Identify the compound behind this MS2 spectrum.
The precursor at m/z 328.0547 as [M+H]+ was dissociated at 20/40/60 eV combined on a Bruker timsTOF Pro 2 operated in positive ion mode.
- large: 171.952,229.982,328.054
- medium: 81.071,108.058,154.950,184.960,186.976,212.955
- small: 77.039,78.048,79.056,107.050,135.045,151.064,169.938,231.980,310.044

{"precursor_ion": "C14H19BrNO3+", "diagnostic_ions": "135.045 = methylenedioxybenzyl or methoxybenzoyl", "formula": "C14H18BrNO3", "rdbe": "6", "groups": "amide, alcohol, methoxy, benzene ring, aryl bromide", "smiles": "COc1ccc(Br)c(C(=O)NC2CCC(O)CC2)c1"}
